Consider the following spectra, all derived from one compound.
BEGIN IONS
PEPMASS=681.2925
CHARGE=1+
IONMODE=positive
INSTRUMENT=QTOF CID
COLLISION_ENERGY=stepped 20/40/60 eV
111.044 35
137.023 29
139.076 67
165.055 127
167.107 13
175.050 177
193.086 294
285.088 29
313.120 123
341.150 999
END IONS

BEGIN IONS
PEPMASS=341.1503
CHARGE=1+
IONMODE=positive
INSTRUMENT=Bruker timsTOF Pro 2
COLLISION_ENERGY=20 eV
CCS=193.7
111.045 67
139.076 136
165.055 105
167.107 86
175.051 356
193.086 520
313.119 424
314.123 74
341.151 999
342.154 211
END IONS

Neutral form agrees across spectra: 340.1426 from 681.2925 as [2M+H]+; 340.1430 from 341.1503 as [M+H]+.
Question: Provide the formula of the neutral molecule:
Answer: C19H20N2O4
Question: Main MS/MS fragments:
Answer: from the [M+H]+ precursor, 313.119 C17H17N2O4+, 193.086 C11H13O3+, 175.051 C9H7N2O2+, 165.055 C9H9O3+, 139.076 C8H11O2+
Question: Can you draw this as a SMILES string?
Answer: CCOc1ccc(C(=O)Nc2ccc3c(c2)C(=O)NC3)cc1OCC
Question: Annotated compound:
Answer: 3,4-diethoxy-N-(3-oxo-2,3-dihydro-1H-isoindol-5-yl)benzamide
